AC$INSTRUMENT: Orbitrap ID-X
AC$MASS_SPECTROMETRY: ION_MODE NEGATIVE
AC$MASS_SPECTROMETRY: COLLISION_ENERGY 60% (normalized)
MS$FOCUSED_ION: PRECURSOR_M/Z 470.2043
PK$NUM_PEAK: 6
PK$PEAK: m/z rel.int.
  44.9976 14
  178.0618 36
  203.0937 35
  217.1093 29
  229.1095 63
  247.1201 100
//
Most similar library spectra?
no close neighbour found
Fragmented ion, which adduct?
[M+HCOO]-
What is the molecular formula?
C22H27N5O4
MS2 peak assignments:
247.1201 C12H15N4O2-, 229.1095 C12H13N4O-, 217.1093 C11H13N4O-, 203.0937 C10H11N4O-
Output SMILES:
CCOc1ccc(NC(=O)Cn2c(N3CCOCC3)nc3cc(C)n(C)c3c2=O)cc1
Title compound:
2-[5,6-DIMETHYL-2-(MORPHOLIN-4-YL)-4-OXO-3H,4H,5H-PYRROLO[3,2-D]PYRIMIDIN-3-YL]-N-(4-ETHOXYPHENYL)ACETAMIDE
